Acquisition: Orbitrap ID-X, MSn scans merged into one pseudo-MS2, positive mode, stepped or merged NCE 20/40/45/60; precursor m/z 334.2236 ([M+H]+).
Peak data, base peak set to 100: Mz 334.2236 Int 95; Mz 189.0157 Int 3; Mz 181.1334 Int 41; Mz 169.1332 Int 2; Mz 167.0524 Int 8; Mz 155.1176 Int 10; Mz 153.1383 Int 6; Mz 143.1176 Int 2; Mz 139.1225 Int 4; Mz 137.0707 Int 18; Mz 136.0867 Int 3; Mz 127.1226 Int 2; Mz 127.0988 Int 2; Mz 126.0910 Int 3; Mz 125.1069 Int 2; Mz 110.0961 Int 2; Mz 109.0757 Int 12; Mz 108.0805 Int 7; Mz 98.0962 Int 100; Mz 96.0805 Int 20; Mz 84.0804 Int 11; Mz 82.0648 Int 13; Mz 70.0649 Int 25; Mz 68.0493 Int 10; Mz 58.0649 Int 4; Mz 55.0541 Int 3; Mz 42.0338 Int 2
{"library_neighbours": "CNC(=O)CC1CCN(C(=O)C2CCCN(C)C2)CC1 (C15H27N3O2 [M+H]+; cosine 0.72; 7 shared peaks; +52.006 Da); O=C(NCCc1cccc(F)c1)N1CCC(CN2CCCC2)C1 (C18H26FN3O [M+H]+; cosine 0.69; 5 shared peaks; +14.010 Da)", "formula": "C17H27N5O2", "precursor_ion": "C17H28N5O2+", "smiles": "CCN1CCCC(N2CC(NC(=O)Cc3cc(C)nn3C)C2)C1=O"}
